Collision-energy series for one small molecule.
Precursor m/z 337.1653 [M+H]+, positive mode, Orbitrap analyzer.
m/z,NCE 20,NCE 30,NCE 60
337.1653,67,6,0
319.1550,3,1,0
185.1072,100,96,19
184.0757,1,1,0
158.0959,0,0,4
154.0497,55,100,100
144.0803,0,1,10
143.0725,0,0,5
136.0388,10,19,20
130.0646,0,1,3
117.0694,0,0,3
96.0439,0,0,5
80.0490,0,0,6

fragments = 185.1072 C12H13N2+; 136.0388 C7H6NO2+
formula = C19H20N4O2
smiles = Cn1cc(-c2ccc(CCNC(=O)c3cccn(C)c3=O)cc2)cn1
